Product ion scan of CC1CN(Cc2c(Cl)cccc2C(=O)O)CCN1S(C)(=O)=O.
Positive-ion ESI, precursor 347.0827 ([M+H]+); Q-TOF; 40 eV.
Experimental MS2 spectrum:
msms = [(77.039, 28, "C6H5+"), (85.077, 47), (97.076, 30, "C5H9N2+"), (153.010, 25, "C8H6ClO+"), (169.005, 903, "C8H6ClO2+"), (179.085, 36, "C6H15N2O2S+"), (182.037, 83, "C9H9ClNO+"), (184.016, 49, "C8H7ClNO2+"), (193.029, 29), (194.037, 83, "C10H9ClNO+"), (208.052, 40, "C11H11ClNO+"), (212.048, 999, "C10H11ClNO2+"), (269.106, 37, "C13H18ClN2O2+"), (329.072, 28, "C14H18ClN2O3S+"), (347.083, 24, "C14H20ClN2O4S+")]
